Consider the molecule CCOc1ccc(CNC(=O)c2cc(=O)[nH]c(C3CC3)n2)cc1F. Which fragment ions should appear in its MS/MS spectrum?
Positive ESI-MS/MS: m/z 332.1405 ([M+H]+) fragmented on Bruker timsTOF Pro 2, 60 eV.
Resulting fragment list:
|m/z|INTENSITY|label|
|---|---|---|
|77.0391|220|C6H5+|
|105.0340|169|C7H5O+|
|125.0401|999|C7H6FO+|
